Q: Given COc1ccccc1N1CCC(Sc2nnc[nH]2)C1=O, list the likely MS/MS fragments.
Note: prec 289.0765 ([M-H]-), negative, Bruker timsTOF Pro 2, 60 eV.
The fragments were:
'70.983','0.321'
'72.987','0.049'
'98.990','0.611'
'99.998','1.000'
